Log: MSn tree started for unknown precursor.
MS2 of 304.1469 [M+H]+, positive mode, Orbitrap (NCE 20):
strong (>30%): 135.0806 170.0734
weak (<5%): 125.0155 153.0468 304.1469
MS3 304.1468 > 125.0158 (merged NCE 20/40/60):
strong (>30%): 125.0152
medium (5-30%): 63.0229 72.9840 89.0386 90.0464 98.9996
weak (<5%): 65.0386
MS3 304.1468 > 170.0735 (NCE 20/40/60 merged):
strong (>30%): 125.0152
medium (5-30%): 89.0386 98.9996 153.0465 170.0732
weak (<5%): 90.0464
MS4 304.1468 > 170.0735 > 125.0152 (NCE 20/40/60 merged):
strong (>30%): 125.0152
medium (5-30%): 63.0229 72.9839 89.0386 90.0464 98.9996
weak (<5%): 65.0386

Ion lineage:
C18H23ClNO+ -(C11H17NO)-> C7H6Cl+
C18H23ClNO+ -(C9H10O)-> C9H13ClN+ -(C2H7N)-> C7H6Cl+
FORMULA: C18H22ClNO
NAME: Tecalcet
SMILES: COc1cccc(C(C)NCCCc2ccccc2Cl)c1
